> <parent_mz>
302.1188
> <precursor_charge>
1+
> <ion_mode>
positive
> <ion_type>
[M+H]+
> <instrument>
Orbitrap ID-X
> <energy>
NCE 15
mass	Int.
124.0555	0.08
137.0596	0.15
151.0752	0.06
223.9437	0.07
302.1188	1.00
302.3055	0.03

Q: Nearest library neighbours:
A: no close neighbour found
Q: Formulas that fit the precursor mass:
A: C17H16FNO3 (+0.3 ppm), C15H18F3NS (+1.1 ppm), C12H20ClN5S (-4.2 ppm); 22 CHNOPSFCl formulas within 5 ppm
Q: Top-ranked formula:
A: C17H16FNO3
Q: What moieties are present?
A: lactam; methoxy; benzene ring; aryl fluoride
Q: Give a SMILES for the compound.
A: c1cccc(N2Cc3cccc(OC)c3OC(C)C2=O)c1F
